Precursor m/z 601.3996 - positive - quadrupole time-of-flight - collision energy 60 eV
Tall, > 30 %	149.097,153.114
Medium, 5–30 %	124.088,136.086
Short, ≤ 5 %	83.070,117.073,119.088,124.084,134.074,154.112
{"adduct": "[2M+H]+", "formula": "C17H24N4O", "precursor_ion": "C34H49N8O2+", "smiles": "COc1ccc(C)cc1C(C)NCc1nnc(C2CC2)n1C"}
